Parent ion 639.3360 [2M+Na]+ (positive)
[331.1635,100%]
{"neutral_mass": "308.1736", "formula": "C16H24N2O4", "fragments": "331.1635 C16H24N2NaO4+", "instrument": "Bruker timsTOF Pro 2", "collision_energy": "20 eV", "ccs": "260.7"}
